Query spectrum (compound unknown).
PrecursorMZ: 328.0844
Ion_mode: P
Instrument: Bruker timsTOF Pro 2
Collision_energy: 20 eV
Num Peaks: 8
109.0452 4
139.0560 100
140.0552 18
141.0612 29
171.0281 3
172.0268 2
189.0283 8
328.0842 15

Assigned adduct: [M+H]+. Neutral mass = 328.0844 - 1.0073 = 327.0771 Da.
Formula: C15H18FNO2S2, +2.5 ppm, RDBE 7 (one of 70 candidates at 10 ppm).
The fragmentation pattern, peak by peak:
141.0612 C7H11NS+, loss of C8H8FO2S
139.0560 C8H8FO+, loss of C7H11NOS2
109.0452 C7H6F+, loss of C8H13NO2S2; fluorobenzyl
Formula C15H18FNO2S2 - structure COc1ccc(F)cc1CS(=O)Cc1csc(C(C)C)n1.
